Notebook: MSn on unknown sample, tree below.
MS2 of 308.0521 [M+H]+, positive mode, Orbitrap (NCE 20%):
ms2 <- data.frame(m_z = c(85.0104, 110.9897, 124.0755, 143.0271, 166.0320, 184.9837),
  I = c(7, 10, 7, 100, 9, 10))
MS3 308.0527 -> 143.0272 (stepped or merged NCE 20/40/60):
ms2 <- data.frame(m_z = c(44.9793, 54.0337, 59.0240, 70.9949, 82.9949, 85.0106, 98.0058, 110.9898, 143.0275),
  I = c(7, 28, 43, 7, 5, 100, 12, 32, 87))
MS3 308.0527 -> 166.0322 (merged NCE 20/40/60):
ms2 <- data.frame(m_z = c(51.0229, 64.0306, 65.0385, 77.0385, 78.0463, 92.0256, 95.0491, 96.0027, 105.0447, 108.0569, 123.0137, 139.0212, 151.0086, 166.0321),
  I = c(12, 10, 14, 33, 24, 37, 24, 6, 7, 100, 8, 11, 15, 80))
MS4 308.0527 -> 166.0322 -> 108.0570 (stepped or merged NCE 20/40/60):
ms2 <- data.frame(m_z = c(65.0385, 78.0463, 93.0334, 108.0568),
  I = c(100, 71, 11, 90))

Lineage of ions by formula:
C13H14N3O2S2+ -(C8H7NOS)-> C5H7N2OS+
C13H14N3O2S2+ -(C5H6N2OS)-> C8H8NOS+ -(CNS)-> C7H8O+
{"formula": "C13H13N3O2S2", "smiles": "COc1ccc(NC(=S)NNC(=O)c2cccs2)cc1"}
